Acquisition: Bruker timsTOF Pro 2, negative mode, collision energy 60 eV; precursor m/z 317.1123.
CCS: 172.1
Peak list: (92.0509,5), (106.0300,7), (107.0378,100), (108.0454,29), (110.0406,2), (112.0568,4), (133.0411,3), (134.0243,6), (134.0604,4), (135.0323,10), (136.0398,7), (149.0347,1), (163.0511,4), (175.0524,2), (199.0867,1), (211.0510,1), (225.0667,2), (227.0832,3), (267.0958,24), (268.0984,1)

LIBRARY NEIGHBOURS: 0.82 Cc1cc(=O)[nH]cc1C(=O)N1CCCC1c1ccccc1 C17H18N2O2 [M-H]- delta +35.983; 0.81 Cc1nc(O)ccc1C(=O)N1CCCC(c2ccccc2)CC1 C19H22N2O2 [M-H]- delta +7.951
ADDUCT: [M-H]-
FORMULA: C14H17F3N2O3
SMILES: Cc1cc(=O)[nH]cc1C(=O)N1CCC(CO)(C(F)(F)F)CC1
